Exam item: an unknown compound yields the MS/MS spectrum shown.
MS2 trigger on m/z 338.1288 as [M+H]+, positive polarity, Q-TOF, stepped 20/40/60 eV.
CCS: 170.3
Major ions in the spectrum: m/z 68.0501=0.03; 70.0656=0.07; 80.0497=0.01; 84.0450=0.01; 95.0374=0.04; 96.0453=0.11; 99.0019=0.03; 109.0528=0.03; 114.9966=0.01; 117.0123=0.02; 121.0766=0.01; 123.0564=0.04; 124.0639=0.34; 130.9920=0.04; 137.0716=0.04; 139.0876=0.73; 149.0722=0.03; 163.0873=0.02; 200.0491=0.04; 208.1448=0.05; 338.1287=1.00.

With [M+H]+ as the ion type, we get M = 338.1288 - 1.0073 = 337.1215.
Taking C14H19N5O3S from the 63 candidates at 10 ppm (+2.0 ppm error, RDBE 8).
Taking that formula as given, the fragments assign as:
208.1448 C11H18N3O+, loss of C3H2N2O2S
139.0876 C7H11N2O+, loss of C7H9N3O2S
137.0716 C7H9N2O+, loss of C7H11N3O2S
130.9920 C3H3N2O2S+, loss of C11H17N3O
123.0564 C6H7N2O+, loss of C8H13N3O2S
96.0453 C5H6NO+, loss of C9H14N4O2S
70.0656 C4H8N+, loss of C10H12N4O3S; pyrrolinium (proline/pyrrolidine immonium)
Fragments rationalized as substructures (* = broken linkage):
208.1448 *N1CCC(Oc2cccnc2N(C)C)C1
139.0876 *Oc1cccnc1N(C)C
137.0716 *Oc1cccnc1N(C)C
130.9920 *S(=O)(=O)c1c[nH]cn1
Identification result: 3-{[1-(1H-imidazole-4-sulfonyl)pyrrolidin-3-yl]oxy}-N,N-dimethylpyridin-2-amine (C14H19N5O3S) with SMILES CN(C)c1ncccc1OC1CCN(S(=O)(=O)c2c[nH]cn2)C1.
